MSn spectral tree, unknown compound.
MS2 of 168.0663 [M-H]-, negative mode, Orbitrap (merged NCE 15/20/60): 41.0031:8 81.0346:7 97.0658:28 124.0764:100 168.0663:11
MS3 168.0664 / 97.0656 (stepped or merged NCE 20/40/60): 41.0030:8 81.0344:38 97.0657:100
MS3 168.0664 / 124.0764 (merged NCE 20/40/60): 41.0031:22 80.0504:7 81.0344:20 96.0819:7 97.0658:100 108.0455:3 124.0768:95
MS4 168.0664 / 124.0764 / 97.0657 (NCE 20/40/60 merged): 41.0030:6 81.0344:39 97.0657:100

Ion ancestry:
C8H10NO3-, minus CO2 gives C7H10NO-, minus CHN gives C6H9O-
Q: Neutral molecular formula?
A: C8H11NO3
Q: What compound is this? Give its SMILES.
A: CC(C)(C)c1ocnc1C(=O)O
